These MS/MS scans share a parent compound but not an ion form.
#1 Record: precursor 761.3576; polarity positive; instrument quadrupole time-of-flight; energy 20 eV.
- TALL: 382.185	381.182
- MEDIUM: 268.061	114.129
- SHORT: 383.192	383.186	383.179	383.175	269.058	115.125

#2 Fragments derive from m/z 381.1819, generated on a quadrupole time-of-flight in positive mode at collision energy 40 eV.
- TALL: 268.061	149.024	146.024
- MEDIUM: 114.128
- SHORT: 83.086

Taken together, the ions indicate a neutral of 380.1752 from 761.3576 as [2M+H]+; 380.1746 from 381.1819 as [M+H]+.
Formula: C22H24N2O4
Fragments: from the [2M+H]+ precursor, 381.182 C22H25N2O4+, 268.061 C15H10NO4+, 114.129 C7H16N+
Smiles: CN(C(=O)c1ccccc1NC(=O)c1cccc2c1OCO2)C1CCCCC1
